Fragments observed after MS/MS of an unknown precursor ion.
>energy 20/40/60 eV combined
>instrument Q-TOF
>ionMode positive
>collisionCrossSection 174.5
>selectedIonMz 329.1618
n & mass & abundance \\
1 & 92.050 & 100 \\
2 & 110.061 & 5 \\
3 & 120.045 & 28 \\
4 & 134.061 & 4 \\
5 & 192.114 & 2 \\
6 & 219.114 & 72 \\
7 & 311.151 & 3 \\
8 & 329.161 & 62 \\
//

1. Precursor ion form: [M+H]+
2. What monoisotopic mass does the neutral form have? 328.1535
3. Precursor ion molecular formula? C17H21N4O3+
4. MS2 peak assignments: 219.114 C12H15N2O2+; 134.061 C8H8NO+; 120.045 C7H6NO+; 110.061 C6H8NO+; 92.050 C6H6N+
5. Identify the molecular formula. C17H20N4O3
6. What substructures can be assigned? amide; pyridine; morpholine
7. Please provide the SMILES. Cc1cccnc1C(=O)N1CCOC(C)C1c1nc(C2CC2)no1
8. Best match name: (2R,3S)-3-(3-cyclopropyl-1,2,4-oxadiazol-5-yl)-2-methyl-4-(3-methylpyridine-2-carbonyl)morpholine
